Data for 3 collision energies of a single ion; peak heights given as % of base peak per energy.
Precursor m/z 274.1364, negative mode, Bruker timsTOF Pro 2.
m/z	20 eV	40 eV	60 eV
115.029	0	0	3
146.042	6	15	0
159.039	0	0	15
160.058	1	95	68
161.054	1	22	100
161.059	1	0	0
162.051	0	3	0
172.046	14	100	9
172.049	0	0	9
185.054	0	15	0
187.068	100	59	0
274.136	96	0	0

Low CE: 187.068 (C11H8FN2-) most intense. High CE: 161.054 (C9H6FN2-) most intense.
ADDUCT	[M-H]-
FORMULA	C15H18FN3O
SMILES	CCN(C)C(=O)C(C)Nc1ccnc2cc(F)ccc12
